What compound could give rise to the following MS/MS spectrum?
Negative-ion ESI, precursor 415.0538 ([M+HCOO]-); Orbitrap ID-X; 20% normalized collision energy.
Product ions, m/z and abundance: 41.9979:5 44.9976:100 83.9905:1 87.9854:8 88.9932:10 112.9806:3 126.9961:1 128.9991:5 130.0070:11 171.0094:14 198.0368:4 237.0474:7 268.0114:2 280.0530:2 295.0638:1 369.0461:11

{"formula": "C17H14N4O2S2", "smiles": "NC(=O)CSc1nnc(CN2c3ccccc3Sc3ccccc32)o1"}
